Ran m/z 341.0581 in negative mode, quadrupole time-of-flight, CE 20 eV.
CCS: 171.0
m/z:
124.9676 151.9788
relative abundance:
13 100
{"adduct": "[M-H]-", "formula": "C15H13F3N2O2S", "groups": "amide, benzene ring, thiazole, trifluoromethyl", "smiles": "O=C(NC1CCCOc2ccccc21)c1scnc1C(F)(F)F"}
